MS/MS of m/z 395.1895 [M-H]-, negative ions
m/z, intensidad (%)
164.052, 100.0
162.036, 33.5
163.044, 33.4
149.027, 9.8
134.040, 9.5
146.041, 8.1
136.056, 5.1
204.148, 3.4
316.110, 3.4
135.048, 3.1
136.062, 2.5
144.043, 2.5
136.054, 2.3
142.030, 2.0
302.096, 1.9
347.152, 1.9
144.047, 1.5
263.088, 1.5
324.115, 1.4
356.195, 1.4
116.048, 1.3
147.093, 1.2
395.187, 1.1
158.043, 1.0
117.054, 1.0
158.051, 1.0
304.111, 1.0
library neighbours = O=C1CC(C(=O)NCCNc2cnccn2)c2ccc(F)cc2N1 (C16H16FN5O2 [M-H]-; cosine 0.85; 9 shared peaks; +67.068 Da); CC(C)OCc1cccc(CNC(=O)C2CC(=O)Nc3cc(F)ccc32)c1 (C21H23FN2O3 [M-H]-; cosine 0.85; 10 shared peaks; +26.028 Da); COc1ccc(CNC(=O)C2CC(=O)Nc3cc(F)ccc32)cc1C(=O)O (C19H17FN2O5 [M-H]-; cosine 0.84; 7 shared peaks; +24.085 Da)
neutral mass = 396.1962
formula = C22H25FN4O2
fragments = 164.052 C9H7FNO-, 162.036 C9H5FNO-, 134.040 C8H5FN-
smiles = Cc1cc(NC(=O)c2cc3c(cc2F)NC(=O)CC3)cc(N2CCN(C)CC2)c1
instrument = Bruker timsTOF Pro 2
collision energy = 60 eV
ccs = 213.8
